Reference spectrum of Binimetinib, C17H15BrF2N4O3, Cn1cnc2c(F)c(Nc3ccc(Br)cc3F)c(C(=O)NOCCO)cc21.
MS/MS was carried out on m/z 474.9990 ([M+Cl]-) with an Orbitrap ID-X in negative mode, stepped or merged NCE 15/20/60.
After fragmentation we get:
S (above 30% of base peak): 78.918 [Br-] / 439.021 [C17H14BrF2N4O3-] | M (5-30%): 108.996 / 356.977 / 361.960 / 376.984 | W (below 5%): 357.986
